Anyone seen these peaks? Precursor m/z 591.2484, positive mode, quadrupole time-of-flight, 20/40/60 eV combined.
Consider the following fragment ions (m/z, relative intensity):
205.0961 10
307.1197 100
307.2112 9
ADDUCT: [2M+Na]+
PRECURSOR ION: C24H40N8NaO4S2+
FRAGMENTS: 307.1197 C12H20N4NaO2S+
FORMULA: C12H20N4O2S
RDBE: 5
GROUPS: tertiary amine; sulfonamide; pyrrolidine; imidazole
SMILES: O=S(=O)(c1ncc[nH]1)N1CCCC1CN1CCCC1
